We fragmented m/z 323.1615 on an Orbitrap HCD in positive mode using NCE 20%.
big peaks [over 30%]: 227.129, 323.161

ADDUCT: [M+H]+
NEUTRAL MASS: 322.1542
FORMULA: C17H18N6O
FRAGMENTS: 227.129 C13H15N4+
GROUPS: pyridine; piperidine; pyrimidine
SMILES: c1cnc(OCC2CCCN(c3ncnc4ncccc34)C2)nc1
